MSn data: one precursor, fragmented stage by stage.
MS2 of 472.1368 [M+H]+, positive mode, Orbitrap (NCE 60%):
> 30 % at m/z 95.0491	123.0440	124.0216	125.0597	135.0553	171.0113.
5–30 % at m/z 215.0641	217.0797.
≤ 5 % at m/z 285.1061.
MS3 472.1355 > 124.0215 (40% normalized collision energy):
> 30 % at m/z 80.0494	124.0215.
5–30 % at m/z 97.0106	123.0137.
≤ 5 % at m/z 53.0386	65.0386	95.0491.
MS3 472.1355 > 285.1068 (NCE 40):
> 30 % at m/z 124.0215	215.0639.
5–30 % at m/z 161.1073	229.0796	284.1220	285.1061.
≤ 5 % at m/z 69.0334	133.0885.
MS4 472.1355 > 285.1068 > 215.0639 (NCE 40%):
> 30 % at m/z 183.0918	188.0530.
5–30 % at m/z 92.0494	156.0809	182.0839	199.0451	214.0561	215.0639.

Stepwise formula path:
C23H26N3O4S2+ -(C17H20N2O4S)-> C6H6NS+
C23H26N3O4S2+ -(C7H9NO3S)-> C16H17N2OS+ -(C4H6O)-> C12H11N2S+
Q: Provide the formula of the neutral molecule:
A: C23H25N3O4S2
Q: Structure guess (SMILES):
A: c1cc(Sc2ccc(NC(=O)CCCNS(=O)(=O)c3ccc(OC)cc3)cc2)ccc1N
Q: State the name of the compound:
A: BI-6C9
